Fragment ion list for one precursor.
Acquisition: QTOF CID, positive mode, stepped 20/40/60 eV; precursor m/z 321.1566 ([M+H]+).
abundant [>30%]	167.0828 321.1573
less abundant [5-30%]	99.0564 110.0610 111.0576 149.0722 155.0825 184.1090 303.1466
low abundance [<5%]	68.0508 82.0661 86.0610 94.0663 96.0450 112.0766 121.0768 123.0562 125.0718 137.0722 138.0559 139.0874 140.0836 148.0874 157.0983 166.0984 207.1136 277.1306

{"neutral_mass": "320.1485", "precursor_ion": "C15H21N4O4+", "fragments": "303.1466 C15H19N4O3+, 184.1090 C8H14N3O2+, 167.0828 C8H11N2O2+, 155.0825 C7H11N2O2+, 149.0722 C8H9N2O+, 111.0576 C5H7N2O+, 110.0610 C6H8NO+, 99.0564 C4H7N2O+", "neutral_losses": "H2O (water) to 303.1466", "formula": "C15H20N4O4", "groups": "amide; pyrazole", "smiles": "Cc1noc(C)c1CC(=O)NC1COCC1Oc1cnn(C)c1"}
